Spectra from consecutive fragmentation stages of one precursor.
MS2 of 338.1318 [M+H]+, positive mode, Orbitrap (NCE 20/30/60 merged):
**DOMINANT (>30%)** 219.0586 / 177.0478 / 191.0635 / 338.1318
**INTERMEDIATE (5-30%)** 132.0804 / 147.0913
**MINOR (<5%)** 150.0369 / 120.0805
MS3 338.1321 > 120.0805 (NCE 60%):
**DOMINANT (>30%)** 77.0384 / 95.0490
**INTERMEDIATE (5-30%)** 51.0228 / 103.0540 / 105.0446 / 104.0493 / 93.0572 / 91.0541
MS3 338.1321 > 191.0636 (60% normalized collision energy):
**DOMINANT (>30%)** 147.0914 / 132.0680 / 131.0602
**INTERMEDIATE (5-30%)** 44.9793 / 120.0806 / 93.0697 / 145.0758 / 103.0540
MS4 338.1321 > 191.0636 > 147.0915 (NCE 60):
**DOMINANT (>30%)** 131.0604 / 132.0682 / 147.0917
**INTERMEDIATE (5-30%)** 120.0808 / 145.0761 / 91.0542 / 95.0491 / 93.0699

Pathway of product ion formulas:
C19H20N3OS+ -(C11H10N2OS)-> C8H10N+
C19H20N3OS+ -(C9H9NO)-> C10H11N2S+ -(CS)-> C9H11N2+
Formula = C19H19N3OS
Smiles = Cc1cc2nc(SCC(=O)N3CCc4ccccc43)[nH]c2cc1C
